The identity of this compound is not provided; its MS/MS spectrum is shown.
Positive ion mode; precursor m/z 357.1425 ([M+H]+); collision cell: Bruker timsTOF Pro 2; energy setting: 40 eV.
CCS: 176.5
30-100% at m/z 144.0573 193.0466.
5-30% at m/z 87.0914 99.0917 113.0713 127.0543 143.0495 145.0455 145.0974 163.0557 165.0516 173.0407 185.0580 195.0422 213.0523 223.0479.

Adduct [M+H]+ -> M = 357.1425 - 1.0073 = 356.1352 Da
Accurate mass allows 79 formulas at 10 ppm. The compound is C17H19F3N2O3 (+1.3 ppm, 8 rings plus double bonds).
So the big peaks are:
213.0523 C11H8F3O+, loss of C6H12N2O2
195.0422 C11H6F3+, loss of C6H14N2O3
165.0516 C10H7F2+, loss of C7H13FN2O3
145.0974 C6H13N2O2+, loss of C11H7F3O
144.0573 C10H8O+, loss of C7H12F3N2O2
Annotated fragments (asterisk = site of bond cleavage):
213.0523 *C(=O)C1CC1c1ccccc1C(F)(F)F
145.0974 *N1CCN(C(=O)CO)CC1
144.0573 *C(=O)C1CC1c1ccccc1*
These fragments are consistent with 2-hydroxy-1-(4-{2-[2-(trifluoromethyl)phenyl]cyclopropanecarbonyl}piperazin-1-yl)ethan-1-one, C17H19F3N2O3 (O=C(CO)N1CCN(C(=O)C2CC2c2ccccc2C(F)(F)F)CC1).
